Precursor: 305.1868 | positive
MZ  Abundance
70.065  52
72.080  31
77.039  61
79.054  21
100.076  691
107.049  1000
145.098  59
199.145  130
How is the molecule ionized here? [M+H]+
What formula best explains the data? C17H24N2O3
Assigned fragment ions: 199.145 C10H19N2O2+; 145.098 C6H13N2O2+; 107.049 C7H7O+; 100.076 C5H10NO+; 77.039 C6H5+; 72.080 C4H10N+; 70.065 C4H8N+
IHD? 7
Structure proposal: CN1CCOC(C(=O)N(Cc2ccc(O)cc2)CC2CC2)C1
Instrument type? Bruker timsTOF Pro 2
Which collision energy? 40 eV
Collision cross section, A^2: 176.2
